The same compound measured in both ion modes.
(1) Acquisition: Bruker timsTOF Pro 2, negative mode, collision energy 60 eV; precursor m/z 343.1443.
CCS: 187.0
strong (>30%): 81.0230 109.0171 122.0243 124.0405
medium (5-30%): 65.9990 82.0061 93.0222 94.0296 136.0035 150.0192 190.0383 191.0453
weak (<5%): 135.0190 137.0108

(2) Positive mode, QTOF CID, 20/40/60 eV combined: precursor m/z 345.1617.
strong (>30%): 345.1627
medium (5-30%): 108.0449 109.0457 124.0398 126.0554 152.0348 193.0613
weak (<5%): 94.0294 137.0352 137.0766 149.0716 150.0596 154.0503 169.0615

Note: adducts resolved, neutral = 344.1516 from 343.1443 as [M-H]-, 344.1544 from 345.1617 as [M+H]+.
1. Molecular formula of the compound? C19H21FN2O3
2. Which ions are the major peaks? from the [M-H]- precursor, 150.0192 C7H4NO3-; 136.0035 C6H2NO3-; 124.0405 C6H6NO2-; 122.0243 C6H4NO2-; 109.0171 C5H3NO2-
3. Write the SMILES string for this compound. CC(C)(c1ccc(F)cc1)C1(NC(=O)c2c[nH]c(=O)cc2OC)CC1
